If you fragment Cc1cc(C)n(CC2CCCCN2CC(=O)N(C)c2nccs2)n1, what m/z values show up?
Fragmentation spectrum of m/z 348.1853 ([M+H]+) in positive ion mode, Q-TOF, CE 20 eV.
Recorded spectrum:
big peaks [above 30% of base peak]: 206.1661 [C12H20N3+],252.1172 [C12H18N3OS+],348.1858 [C17H26N5OS+] | mid-size peaks [5-30%]: 110.0967 [C7H12N+],155.0282 [C6H7N2OS+] | small peaks [below 5%]: 138.0920 [C8H12NO+],234.1612 [C13H20N3O+],254.1141
CCS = 181.0
